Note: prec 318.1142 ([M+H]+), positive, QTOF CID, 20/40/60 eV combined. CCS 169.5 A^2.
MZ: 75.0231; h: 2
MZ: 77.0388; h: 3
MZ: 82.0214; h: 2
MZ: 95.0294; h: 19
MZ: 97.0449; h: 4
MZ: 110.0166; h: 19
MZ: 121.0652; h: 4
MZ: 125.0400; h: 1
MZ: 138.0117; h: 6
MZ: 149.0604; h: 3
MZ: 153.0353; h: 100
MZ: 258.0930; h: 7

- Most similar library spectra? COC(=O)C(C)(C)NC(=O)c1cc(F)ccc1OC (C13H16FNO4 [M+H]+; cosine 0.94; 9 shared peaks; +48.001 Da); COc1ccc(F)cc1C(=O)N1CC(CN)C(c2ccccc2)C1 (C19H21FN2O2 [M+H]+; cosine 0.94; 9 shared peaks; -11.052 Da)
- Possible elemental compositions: C17H16FNO4 (+1.9 ppm), C15H18F3NOS (+2.5 ppm), C12H25ClFNOS2 (+6.0 ppm), C9H21ClFN5O2S (-6.1 ppm), C14H20FNO4S (-8.8 ppm); 53 CHNOPSFCl formulas within 10 ppm
- Neutral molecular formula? C17H16FNO4
- SMILES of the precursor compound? COC(=O)C(NC(=O)c1cc(F)ccc1OC)c1ccccc1
